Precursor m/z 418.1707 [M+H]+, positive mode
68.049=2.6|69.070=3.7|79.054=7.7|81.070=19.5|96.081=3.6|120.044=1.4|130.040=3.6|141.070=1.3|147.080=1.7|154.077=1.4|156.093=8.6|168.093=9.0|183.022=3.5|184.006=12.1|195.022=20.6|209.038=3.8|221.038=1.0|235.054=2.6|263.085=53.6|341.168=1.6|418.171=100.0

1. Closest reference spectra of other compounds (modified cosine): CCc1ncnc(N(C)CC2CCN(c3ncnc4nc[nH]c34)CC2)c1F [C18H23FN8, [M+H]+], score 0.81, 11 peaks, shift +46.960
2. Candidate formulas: C20H24FN5O2S (-0.1 ppm), C14H32ClN5O3S2 (-0.2 ppm), C13H32N5O4PS2 (+0.2 ppm), C13H28ClN5O8 (+1.9 ppm); 61 CHNOPSFCl formulas within 5 ppm
3. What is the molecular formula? C20H24FN5O2S
4. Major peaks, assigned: 263.085 C13H15N2O2S+, 195.022 C8H7N2O2S+, 168.093 C8H11FN3+, 156.093 C7H11FN3+, 81.070 C6H9+
5. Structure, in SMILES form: CCc1ncnc(N(C)CC2CCN(C3=NS(=O)(=O)c4ccccc43)CC2)c1F
6. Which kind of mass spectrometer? Orbitrap ID-X
7. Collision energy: stepped or merged NCE 20/45/60
